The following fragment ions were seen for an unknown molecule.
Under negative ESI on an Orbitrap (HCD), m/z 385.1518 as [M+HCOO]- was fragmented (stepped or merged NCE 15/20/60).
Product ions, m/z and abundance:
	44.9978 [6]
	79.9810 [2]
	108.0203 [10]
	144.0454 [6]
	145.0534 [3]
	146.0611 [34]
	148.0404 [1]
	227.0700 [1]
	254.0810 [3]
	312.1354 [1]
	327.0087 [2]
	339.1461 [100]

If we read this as [M+HCOO]-, the neutral should be 385.1518 - 44.9982 = 340.1536 Da.
Within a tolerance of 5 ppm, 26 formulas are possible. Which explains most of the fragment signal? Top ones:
C18H20N4O3 +0.2 ppm, 97%
C16H22F2N4S +0.8 ppm, 97%
C11H20N10OS -1.8 ppm, 99%
C13H21ClN8O +2.7 ppm, 97%
C12H21N8O2P +3.2 ppm, 97%
Result: C18H20N4O3 (+0.2 ppm, RDBE 11). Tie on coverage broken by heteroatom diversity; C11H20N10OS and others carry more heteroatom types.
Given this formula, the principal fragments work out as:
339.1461 C18H19N4O3-, loss of formic acid from the adduct (CH2O2)
146.0611 C9H8NO-, loss of C10H13N3O4
144.0454 C9H6NO-, loss of C10H15N3O4
108.0203 C4H2N3O-, loss of C15H19NO4
Explained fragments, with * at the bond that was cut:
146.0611 *c1ccc2c(c1)CCC(=O)N2
144.0454 *c1ccc2c(c1)CCC(=O)N2
108.0203 *C(=O)Nc1cnn(*)c1
This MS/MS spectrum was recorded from O=C1CCc2cc(C(=O)Nc3cnn(CC4CCCO4)c3)ccc2N1, which has the formula C18H20N4O3.
